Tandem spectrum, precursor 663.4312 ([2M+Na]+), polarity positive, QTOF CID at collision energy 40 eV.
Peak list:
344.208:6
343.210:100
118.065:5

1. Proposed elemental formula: C17H28N4O2
2. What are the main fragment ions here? 343.210 C17H28N4NaO2+
3. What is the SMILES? CCOc1ccc(N2CCCC(CNC(=O)C(C)(C)C)C2)nn1
4. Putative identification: N-{[1-(6-ethoxypyridazin-3-yl)piperidin-3-yl]methyl}-2,2-dimethylpropanamide
